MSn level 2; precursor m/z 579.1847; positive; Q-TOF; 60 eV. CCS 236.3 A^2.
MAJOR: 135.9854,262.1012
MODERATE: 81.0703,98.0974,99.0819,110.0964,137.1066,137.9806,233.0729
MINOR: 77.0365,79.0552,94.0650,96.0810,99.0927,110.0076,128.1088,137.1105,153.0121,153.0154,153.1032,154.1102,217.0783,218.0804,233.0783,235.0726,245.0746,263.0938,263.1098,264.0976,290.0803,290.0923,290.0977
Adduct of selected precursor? [2M+H]+
Neutral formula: C14H15N3O2S
Putative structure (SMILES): N#Cc1csc(C(=O)N2CC(=O)NC3CCCCC32)c1
Proper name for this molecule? 5-(3-oxo-decahydroquinoxaline-1-carbonyl)thiophene-3-carbonitrile
